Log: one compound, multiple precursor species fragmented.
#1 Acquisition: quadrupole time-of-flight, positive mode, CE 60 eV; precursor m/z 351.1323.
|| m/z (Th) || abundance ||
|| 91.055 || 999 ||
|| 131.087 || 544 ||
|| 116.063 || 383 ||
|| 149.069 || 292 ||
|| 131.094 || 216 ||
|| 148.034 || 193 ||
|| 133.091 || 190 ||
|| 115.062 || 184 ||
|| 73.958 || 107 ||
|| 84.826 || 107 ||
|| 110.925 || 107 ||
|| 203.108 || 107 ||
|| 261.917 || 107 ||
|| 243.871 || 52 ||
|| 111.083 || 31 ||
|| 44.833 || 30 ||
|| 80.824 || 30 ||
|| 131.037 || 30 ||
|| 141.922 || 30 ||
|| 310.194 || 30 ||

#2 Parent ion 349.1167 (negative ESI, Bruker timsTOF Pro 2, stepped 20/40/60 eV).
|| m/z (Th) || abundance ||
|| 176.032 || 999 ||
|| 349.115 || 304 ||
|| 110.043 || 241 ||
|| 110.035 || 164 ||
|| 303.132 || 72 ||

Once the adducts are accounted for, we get 350.1250 from 351.1323 as [M+H]+; 350.1240 from 349.1167 as [M-H]-.
What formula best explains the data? C18H17F3N2O2
Product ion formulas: from the [M+H]+ precursor, 149.069 C8H9N2O+, 131.037 C8H5NO+, 116.063 C9H8+, 91.055 C7H7+
Write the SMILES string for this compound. O=C(Cn1cc(C(F)(F)F)ccc1=O)NC1CCCc2ccccc21
